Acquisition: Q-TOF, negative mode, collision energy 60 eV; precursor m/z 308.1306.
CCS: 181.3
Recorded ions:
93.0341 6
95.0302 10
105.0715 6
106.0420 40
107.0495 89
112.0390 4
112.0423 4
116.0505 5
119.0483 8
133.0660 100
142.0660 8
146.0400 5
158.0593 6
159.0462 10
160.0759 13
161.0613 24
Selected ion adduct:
[M-H]-
Precursor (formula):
C16H19FNO4-
Formula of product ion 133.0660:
C9H9O-
Best-fit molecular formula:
C16H20FNO4
What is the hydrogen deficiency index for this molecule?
7
Compound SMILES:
C(=O)(C(C)Cc1ccccc1F)N1CCOC(CC(=O)O)C1
